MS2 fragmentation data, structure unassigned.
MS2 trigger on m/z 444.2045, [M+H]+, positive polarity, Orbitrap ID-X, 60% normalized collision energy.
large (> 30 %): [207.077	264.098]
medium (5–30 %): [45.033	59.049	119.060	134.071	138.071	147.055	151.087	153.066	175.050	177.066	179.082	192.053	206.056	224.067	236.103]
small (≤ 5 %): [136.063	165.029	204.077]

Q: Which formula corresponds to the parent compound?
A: C22H26FN5O4
Q: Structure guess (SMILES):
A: COCCn1c(C(=O)N2CCN(c3ccccc3F)CC2)cc2c(=O)n(C)c(=O)n(C)c21
